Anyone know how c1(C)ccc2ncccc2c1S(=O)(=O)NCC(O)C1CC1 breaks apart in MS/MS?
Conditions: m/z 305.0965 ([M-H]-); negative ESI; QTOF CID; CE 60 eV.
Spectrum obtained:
Mass height
63.9619 0.246
116.0497 0.131
142.0658 1.000
142.0684 0.143
157.0744 0.170
157.0781 0.140
157.0805 0.149
158.0060 0.031
Collision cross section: 168.8
